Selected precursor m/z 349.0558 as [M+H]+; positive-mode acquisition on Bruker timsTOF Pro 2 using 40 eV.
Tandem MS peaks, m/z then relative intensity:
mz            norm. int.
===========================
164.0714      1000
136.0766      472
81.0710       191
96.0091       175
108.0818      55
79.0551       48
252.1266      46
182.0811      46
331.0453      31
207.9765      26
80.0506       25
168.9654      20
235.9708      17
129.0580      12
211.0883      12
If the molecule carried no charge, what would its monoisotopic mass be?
348.0473
Elemental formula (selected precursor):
C16H18BrN2O2+
Fragment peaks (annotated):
331.0453 C16H16BrN2O+; 252.1266 C16H16N2O+; 164.0714 C9H10NO2+; 136.0766 C8H10NO+; 108.0818 C7H10N+; 96.0091 C4H2NO2+
Which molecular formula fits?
C16H17BrN2O2
Compute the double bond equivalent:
9
Proposed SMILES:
Cc1cc(Br)ccc1NC(=O)c1coc(C2CCCC2)n1
